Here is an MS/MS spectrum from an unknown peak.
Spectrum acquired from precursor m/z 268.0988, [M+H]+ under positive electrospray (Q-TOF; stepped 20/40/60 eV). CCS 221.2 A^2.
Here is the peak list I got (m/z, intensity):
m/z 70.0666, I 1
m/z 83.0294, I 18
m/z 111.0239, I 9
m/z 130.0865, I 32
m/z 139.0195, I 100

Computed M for [M+H]+: 268.0988 - 1.0073 = 267.0915
Note: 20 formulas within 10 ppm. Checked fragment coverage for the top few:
C7H18N5O2PS -1.3 ppm, 89%
C13H14FNO4 +3.1 ppm, 100%
C9H13N7OS +4.8 ppm, 89%
C16H13NO3 +7.4 ppm, 89%
C13H14FNO4 accounts for m/z 83.0294 as C5H4F+, something the runner-up C16H13NO3 cannot do.
Formula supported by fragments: C13H14FNO4, +3.1 ppm, RDBE 7.
Assign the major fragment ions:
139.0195 C7H4FO2+, loss of C6H11NO2
130.0865 C6H12NO2+, loss of C7H3FO2
111.0239 C6H4FO+, loss of C7H11NO3
83.0294 C5H4F+, loss of C8H11NO4
Formula C13H14FNO4 - structure Oc1ccc(C(=O)N(CC(=O)OC)C2CC2)c(F)c1.
